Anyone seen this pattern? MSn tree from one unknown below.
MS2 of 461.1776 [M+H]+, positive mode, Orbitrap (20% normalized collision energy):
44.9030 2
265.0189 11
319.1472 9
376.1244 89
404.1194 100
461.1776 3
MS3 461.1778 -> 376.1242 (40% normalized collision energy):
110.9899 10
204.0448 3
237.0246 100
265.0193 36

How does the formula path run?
C23H30ClN4O2S+ -(C4H7NO)-> C19H23ClN3OS+
Best-fit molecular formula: C23H29ClN4O2S. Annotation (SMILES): s1c(CNc2cc(Cl)cnc2C)ccc1C(=O)NC(CC1CCCC1)C(=O)NC1CC1.
